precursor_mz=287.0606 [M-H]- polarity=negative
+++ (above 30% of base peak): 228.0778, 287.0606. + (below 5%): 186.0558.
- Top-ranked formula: C13H12N4O2S
- Major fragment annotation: 186.0558 C11H8NO2-
- Structure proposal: O=C(CN1CCc2ccccc2C1=O)Nc1nncs1
- Identity: 2-(1-oxo-1,2,3,4-tetrahydroisoquinolin-2-yl)-N-(1,3,4-thiadiazol-2-yl)acetamide
- MS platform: Bruker timsTOF Pro 2
- Energy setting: 20 eV
- CCS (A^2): 238.4
